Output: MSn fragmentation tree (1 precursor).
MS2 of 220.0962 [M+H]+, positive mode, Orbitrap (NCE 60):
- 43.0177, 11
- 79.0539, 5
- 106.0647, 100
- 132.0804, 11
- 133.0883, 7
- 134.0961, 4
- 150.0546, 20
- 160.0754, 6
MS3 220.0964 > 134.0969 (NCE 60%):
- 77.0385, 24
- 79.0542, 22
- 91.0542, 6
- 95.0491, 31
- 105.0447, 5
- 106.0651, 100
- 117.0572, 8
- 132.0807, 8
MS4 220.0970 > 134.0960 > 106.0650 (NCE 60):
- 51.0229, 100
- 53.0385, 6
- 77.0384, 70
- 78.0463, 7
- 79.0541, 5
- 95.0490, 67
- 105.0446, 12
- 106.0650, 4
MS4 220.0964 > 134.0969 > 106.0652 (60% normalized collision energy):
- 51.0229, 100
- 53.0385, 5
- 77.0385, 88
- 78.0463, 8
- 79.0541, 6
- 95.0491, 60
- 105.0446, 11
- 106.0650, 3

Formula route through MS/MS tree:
C12H14NO3+ -(C3H2O3)-> C9H12N+ -(C2H4)-> C7H8N+
C12H14NO3+ -(C3H2O3)-> C9H12N+ -(C2H4)-> C7H8N+
Q: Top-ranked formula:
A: C12H13NO3
Q: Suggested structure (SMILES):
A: CC(=O)N1CCCc2cc(C(=O)O)ccc21
